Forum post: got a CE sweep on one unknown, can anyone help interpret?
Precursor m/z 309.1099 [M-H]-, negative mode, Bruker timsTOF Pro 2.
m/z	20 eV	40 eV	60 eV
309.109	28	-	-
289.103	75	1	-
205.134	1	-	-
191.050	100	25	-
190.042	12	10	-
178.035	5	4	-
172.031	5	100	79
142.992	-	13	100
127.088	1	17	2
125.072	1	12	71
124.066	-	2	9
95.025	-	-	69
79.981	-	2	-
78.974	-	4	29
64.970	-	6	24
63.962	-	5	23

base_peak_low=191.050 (C6H11N2O3S-); base_peak_high=142.992 (C4H3N2O2S-)
Interpreted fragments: 289.103 C12H18FN2O3S-; 191.050 C6H11N2O3S-; 190.042 C6H10N2O3S-; 172.031 C6H8N2O2S-; 142.992 C4H3N2O2S-; 127.088 C6H11N2O-; 125.072 C6H9N2O-; 95.025 C4H3N2O-. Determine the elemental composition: C12H20F2N2O3S. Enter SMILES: N(C1CC(=O)N(CC)C1)S(=O)(=O)CC1CCCC1(F)F.
